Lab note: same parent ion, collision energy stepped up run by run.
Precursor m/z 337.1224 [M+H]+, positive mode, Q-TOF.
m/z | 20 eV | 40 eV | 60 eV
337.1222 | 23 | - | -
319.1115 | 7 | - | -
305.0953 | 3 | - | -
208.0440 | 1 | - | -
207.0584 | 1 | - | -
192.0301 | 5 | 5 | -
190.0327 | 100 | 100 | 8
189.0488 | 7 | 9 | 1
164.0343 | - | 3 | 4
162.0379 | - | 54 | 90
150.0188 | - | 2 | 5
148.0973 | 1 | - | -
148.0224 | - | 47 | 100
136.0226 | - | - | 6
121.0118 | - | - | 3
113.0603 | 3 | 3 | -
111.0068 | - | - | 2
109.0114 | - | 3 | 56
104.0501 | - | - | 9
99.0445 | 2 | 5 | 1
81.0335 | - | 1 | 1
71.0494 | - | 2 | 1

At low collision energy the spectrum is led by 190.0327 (C10H8NOS+); at high energy, 148.0224 (C8H6NS+) takes over.
Give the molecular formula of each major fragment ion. 190.0327 C10H8NOS+, 162.0379 C9H8NS+, 148.0224 C8H6NS+. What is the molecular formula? C16H20N2O4S. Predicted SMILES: COCC(C)(CC(=O)O)NC(=O)CCc1nc2ccccc2s1. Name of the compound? 3-[3-(1,3-benzothiazol-2-yl)propanamido]-4-methoxy-3-methylbutanoic acid.
